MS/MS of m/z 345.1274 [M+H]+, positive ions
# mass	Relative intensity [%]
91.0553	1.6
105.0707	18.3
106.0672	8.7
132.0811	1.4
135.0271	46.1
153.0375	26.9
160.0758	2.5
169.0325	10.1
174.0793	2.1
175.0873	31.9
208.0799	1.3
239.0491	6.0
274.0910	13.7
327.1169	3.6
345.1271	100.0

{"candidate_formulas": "C18H20N2O3S (+1.9 ppm), C9H25N6O2PS2 (-4.9 ppm), C18H23ClF2S (+7.0 ppm), C9H19F2N6O4P (+8.1 ppm), C7H17F5N6O4 (-8.8 ppm); 81 CHNOPSFCl formulas within 10 ppm", "formula": "C18H20N2O3S", "smiles": "CCc1ccccc1S(=O)(=O)NC1CCN(c2ccccc2)C1=O", "name": "2-ethyl-N-(2-oxo-1-phenylpyrrolidin-3-yl)benzene-1-sulfonamide", "instrument": "Bruker timsTOF Pro 2", "collision_energy": "20 eV", "ccs": "180.8"}
